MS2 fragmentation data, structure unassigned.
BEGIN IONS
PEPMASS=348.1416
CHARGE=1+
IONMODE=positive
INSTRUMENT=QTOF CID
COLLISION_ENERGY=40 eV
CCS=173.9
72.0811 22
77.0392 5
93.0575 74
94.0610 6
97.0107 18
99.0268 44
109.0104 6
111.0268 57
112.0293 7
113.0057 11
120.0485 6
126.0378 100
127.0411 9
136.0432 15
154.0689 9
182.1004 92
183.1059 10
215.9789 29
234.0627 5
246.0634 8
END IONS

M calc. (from [M+H]+): 348.1416 - 1.0073 = 347.1343 Da
Only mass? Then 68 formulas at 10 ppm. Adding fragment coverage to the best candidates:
C12H19F2N7OS +1.0 ppm, 95%
C14H25N3O3S2 +1.7 ppm, 96%
C9H20F3N7O2S -2.3 ppm, 89%
C19H22FNO2S -3.5 ppm, 87%
C10H24F2N5O2PS -3.8 ppm, 89%
Fragment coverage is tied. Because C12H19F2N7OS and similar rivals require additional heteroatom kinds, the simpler C14H25N3O3S2 is chosen (+1.7 ppm; RDBE 4).
How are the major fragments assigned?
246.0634 C10H16NO2S2+, loss of C4H10N2O
215.9789 C7H6NO3S2+, loss of C7H20N2
136.0432 C4H10NO2S+, loss of C10H16N2OS
126.0378 C6H8NS+, loss of C8H18N2O3S
111.0268 C6H7S+, loss of C8H19N3O3S
109.0104 C6H5S+, loss of C8H21N3O3S
99.0268 C5H7S+, loss of C9H19N3O3S
97.0107 C5H5S+, loss of C9H21N3O3S
72.0811 C4H10N+, loss of C10H16N2O3S2
Likely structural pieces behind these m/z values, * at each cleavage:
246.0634 *CCc1ccc(S(=O)(=O)N(CC)CC)s1
215.9789 *C(=O)NCCc1ccc(S(*)(=O)=O)s1
136.0432 *S(=O)(=O)N(CC)CC
126.0378 *NCCc1ccc(*)s1
What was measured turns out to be CCN(CC)S(=O)(=O)c1ccc(CCNC(=O)NC(C)C)s1, i.e. C14H25N3O3S2.
